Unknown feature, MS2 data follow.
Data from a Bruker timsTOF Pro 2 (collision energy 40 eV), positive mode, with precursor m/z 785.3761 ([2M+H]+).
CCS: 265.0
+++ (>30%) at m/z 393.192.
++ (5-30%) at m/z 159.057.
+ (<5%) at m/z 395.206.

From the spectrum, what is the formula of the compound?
C22H24N4O3
Inferred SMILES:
COc1cccc(CC(=O)N2CCN(C(=O)c3ccc4c(c3)ncn4C)CC2)c1
